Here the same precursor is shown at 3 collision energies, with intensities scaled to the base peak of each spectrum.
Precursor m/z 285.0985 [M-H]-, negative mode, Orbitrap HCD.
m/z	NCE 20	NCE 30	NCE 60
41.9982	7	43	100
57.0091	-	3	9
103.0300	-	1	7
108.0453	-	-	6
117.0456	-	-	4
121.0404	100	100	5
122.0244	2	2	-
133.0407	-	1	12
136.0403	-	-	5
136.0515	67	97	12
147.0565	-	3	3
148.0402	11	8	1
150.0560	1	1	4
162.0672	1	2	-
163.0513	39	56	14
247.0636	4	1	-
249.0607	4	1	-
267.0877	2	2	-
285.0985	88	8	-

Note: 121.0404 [C6H5N2O-] is the top peak at low CE, replaced by 41.9982 [CNO-] once the energy is high.
1. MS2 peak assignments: 163.0513 C8H7N2O2-, 148.0402 C8H6NO2-, 136.0515 C6H6N3O-, 133.0407 C7H5N2O-, 121.0404 C6H5N2O-, 41.9982 CNO-
2. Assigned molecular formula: C14H14N4O3
3. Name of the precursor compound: Pyridoxal isonicotinoyl hydrazone
4. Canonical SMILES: Cc1ncc(CO)c(C=NNC(=O)c2ccncc2)c1O
